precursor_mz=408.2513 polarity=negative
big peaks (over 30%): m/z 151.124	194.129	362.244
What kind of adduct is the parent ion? [M+HCOO]-
Monoisotopic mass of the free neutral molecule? 363.2522
Suggest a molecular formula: C20H33N3O3
Give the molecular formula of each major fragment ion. 362.244 C20H32N3O3-; 194.129 C10H16N3O-; 151.124 C9H15N2-
Moieties: amide, alcohol, pyrazole
Putative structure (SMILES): Cc1c(C(=O)NCC2CCC3(CCOCC3)C2O)cnn1CCC(C)C
Which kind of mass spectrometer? Bruker timsTOF Pro 2
Collision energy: 40 eV
Collision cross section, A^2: 205.3
